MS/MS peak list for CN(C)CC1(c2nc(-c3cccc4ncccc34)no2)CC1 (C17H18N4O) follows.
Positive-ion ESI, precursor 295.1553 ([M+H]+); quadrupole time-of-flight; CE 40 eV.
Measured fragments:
128.0499: 100 / 154.0516: 18 / 155.0613: 39 / 157.0757: 24 / 170.0723: 19 / 171.0547: 25 / 182.0724: 19 / 194.0722: 39 / 195.0905: 22 / 196.0505: 36 / 196.0863: 20 / 200.1179: 37
CCS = 173.7
